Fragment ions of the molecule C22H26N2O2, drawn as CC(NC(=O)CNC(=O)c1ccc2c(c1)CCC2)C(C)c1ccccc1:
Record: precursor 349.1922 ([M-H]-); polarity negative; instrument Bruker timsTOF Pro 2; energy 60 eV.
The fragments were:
156.0825 (100), 154.0662 (88), 172.0757 (25), 117.0712 (22), 200.0715 (20), 142.0656 (9), 153.0580 (8), 145.0650 (6), 140.0498 (5), 174.0901 (4), 125.0338 (4), 153.0734 (3), 216.1033 (2), 99.0254 (2), 97.0405 (2)
